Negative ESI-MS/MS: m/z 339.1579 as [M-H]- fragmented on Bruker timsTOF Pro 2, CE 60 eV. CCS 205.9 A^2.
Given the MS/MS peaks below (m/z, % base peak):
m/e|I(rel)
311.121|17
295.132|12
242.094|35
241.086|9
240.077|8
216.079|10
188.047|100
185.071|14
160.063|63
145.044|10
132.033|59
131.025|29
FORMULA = C17H20N6O2
SMILES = CCn1c(=O)[nH]c2cc(C(=O)N3CCC(n4cncn4)CC3)ccc21
